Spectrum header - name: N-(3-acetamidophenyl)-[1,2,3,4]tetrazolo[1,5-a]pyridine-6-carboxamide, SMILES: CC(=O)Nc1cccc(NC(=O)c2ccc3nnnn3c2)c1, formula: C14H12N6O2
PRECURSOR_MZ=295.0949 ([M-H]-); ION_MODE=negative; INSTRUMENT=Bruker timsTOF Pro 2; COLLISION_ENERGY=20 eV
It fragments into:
[91.031,40.1]; [133.040,6.7] = C7H5N2O-; [175.051,100.0] = C9H7N2O2-; [197.072,2.2]; [224.083,3.9]; [225.077,4.5]; [240.078,2.7]; [267.089,52.8]; [295.096,29.8] = C14H11N6O2-
CCS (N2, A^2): 170.2
